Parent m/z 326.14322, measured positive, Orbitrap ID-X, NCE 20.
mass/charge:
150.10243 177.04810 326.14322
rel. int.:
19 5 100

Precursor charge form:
[M+H]+
Candidate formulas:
C17H19N5S (-0.5 ppm), C18H25Cl2N (-1.4 ppm), C12H23NO9 (-4.1 ppm), C8H19F4N5O4 (-4.2 ppm); 20 CHNOPSFCl formulas within 5 ppm
Which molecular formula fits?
C17H19N5S
Propose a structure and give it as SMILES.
Cc1cc(C)nc(N2CCN(c3nsc4ccccc34)CC2)n1
